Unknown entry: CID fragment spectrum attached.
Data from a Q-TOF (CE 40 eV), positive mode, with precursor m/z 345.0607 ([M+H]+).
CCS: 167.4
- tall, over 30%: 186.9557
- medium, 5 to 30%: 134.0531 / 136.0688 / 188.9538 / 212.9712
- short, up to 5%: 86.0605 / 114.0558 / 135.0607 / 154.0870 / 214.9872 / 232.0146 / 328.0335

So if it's [M+H]+, the molecule itself is 345.0607 - 1.0073 = 344.0534 Da.
The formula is C14H18BrFN2O2 (-0.4 ppm, RDBE 6).
Product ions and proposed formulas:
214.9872 C9H9BrF+, loss of C5H10N2O2
212.9712 C9H7BrF+, loss of C5H12N2O2
186.9557 C7H5BrF+, loss of C7H14N2O2
136.0688 C9H9F+, loss of C5H10BrN2O2
134.0531 C9H7F+, loss of C5H12BrN2O2
Fragmentation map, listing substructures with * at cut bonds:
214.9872 *CCCc1ccc(Br)cc1F
212.9712 *CCCc1ccc(Br)cc1F
186.9557 *Cc1ccc(Br)cc1F
136.0688 *CCCc1ccc(*)cc1F
This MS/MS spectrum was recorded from CC(CC(N)=O)C(=O)NCCCc1ccc(Br)cc1F, which has the formula C14H18BrFN2O2.
